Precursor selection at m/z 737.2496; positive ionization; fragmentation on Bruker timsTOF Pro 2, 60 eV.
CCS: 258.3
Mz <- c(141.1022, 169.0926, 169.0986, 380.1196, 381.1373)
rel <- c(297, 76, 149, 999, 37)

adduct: [2M+Na]+
formula: C16H18F3N3O3
groups: amide, imide, urea, benzene ring, trifluoromethyl
smiles: CC(C)CC1NC(=O)N(CC(=O)Nc2ccc(C(F)(F)F)cc2)C1=O
